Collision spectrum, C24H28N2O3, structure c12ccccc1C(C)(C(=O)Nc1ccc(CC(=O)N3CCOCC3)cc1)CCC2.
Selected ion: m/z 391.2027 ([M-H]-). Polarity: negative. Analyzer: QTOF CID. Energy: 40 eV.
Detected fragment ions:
219.1142:100[C12H15N2O2-] 391.2024:49[C24H27N2O3-] 245.0927:35[C13H13N2O3-] 132.0453:28[C8H6NO-] 158.0239:7[C9H4NO2-] 191.1186:6[C11H15N2O-] 150.0559:6 145.1036:5[C11H13-]
